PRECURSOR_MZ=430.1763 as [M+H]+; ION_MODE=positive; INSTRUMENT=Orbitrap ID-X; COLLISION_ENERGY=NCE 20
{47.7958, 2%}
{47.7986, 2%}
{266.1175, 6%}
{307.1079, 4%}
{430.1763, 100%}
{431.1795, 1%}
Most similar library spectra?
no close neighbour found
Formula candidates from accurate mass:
C25H23N3O4 (+0.4 ppm), C15H29FN3O8P (+3.2 ppm), C25H26ClF2NO (+4.5 ppm); 80 CHNOPSFCl formulas within 5 ppm
Formula:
C25H23N3O4
SMILES:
N(N=C(C)c1ccc(C)o1)C(=O)c1cc(-c2ccc(OC)cc2OC)nc2ccccc12
